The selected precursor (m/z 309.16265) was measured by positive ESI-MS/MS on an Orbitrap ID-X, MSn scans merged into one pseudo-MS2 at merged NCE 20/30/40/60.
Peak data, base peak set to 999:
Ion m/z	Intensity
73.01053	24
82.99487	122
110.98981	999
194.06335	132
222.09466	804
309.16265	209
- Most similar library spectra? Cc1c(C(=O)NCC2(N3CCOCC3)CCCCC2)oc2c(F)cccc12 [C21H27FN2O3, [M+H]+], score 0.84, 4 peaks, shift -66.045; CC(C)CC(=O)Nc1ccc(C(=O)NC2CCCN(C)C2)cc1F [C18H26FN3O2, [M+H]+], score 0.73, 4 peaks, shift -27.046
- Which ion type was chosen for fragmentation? [M+H]+
- Formula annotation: C16H24N2O2S
- Which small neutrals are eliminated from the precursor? C4H9NO (morpholine) to 222.09466
- Structure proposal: O=C(c1ccsc1)N1CCCCC1CCN1CCOCC1
- Identify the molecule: 4-{2-[1-(THIOPHENE-3-CARBONYL)PIPERIDIN-2-YL]ETHYL}MORPHOLINE
